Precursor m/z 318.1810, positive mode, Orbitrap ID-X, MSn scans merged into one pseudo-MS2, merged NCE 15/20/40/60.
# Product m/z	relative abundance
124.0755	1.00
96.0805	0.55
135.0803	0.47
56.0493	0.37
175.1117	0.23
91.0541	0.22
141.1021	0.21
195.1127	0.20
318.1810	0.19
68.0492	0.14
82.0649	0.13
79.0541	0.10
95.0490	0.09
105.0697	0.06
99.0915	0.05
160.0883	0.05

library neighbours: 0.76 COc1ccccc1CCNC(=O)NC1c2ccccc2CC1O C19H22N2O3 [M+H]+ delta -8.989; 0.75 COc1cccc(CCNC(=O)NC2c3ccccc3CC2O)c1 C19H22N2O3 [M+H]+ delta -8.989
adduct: [M+H]+
formula: C17H23N3O3
fragments: 195.1127 C10H15N2O2+, 141.1021 C7H13N2O+, 135.0803 C9H11O+, 124.0755 C7H10NO+, 96.0805 C6H10N+, 91.0541 C7H7+, 68.0492 C4H6N+, 56.0493 C3H6N+
groups: lactam, methoxy, urea, benzene ring
smiles: c1c(C)cc(OC)cc1CNC(=O)NC1CC(=O)N(C2CC2)C1
